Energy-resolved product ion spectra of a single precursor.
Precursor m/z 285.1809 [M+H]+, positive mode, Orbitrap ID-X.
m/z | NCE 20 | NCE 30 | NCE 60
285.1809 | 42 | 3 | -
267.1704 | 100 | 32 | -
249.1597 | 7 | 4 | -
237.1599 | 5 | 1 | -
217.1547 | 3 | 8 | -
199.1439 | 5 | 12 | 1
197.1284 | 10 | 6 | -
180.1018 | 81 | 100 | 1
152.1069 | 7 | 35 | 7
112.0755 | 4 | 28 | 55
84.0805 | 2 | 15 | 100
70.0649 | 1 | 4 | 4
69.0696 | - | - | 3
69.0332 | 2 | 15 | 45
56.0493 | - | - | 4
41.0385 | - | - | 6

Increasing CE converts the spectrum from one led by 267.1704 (C14H23N2O3+) to one led by 84.0805 (C5H10N+).
1. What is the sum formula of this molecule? C14H24N2O4
2. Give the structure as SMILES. CC(O)(CO)CNC(=O)C1CCCN(C(=O)C2CC2)C1
